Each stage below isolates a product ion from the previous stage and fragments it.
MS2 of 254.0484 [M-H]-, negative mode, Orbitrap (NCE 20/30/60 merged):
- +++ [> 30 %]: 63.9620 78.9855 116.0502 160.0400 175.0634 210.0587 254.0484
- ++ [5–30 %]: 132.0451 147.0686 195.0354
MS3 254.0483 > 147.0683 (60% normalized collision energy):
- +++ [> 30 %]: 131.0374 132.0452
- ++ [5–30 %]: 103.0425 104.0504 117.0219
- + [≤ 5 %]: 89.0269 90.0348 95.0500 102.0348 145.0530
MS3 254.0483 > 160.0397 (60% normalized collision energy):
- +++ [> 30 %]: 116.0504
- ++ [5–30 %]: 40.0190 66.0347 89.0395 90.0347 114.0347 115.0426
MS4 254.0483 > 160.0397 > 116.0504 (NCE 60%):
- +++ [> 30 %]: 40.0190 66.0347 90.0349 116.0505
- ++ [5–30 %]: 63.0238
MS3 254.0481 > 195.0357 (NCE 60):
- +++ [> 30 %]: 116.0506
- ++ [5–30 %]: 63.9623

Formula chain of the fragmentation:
C11H12NO4S- -(C2H3O3S)-> C9H9NO-
C11H12NO4S- -(C2H6O2S)-> C9H6NO2- -(CO2)-> C8H6N-
C11H12NO4S- -(C2H3O2)-> C9H9NO2S-
FORMULA: C11H13NO4S
SMILES: CC1Cc2cc(C(=O)O)ccc2N1S(C)(=O)=O
